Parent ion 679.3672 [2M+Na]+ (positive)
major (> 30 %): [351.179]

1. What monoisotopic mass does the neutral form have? 328.1899
2. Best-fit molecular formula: C18H24N4O2
3. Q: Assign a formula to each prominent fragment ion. 351.179 C18H24N4NaO2+
4. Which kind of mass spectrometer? Bruker timsTOF Pro 2
5. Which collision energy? 40 eV
6. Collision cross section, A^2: 264.2
